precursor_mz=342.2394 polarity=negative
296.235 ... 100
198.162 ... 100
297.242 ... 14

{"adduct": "[M+HCOO]-", "neutral_mass": "297.2416", "candidate_formulas": "C16H31N3O2 (-1.4 ppm), C9H28FN9O (+3.7 ppm), C14H30F3N3 (+6.8 ppm), C12H27N9 (+7.6 ppm)", "formula": "C16H31N3O2", "smiles": "CCN1CCC(CNC(=O)CNC(=O)CC(C)(C)C)CC1", "instrument": "Bruker timsTOF Pro 2", "collision_energy": "stepped 20/40/60 eV", "ccs": "191.2"}
